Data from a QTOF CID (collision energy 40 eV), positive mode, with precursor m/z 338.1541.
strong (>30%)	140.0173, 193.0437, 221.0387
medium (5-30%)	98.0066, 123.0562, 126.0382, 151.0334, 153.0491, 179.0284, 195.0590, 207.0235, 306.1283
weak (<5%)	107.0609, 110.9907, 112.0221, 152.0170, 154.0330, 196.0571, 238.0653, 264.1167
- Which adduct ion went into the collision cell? [M+H]+
- What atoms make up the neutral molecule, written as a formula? C16H23N3O3S
- Inferred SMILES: CCC(C)(CNC(=O)c1sc(-c2c(C)noc2C)nc1C)OC
- Substance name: 2-(3,5-dimethyl-1,2-oxazol-4-yl)-N-(2-methoxy-2-methylbutyl)-4-methyl-1,3-thiazole-5-carboxamide
